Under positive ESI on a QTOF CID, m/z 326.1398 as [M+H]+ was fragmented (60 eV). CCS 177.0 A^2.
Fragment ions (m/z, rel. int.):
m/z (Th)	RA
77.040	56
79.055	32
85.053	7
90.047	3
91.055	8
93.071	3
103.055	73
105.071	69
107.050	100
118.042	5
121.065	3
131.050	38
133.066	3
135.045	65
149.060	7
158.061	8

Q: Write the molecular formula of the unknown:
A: C19H19NO4
Q: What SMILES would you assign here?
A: O=C(O)c1ccc(CCC(=O)N2CCOc3ccccc3C2)cc1
Q: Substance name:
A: 4-[3-oxo-3-(2,3,4,5-tetrahydro-1,4-benzoxazepin-4-yl)propyl]benzoic acid
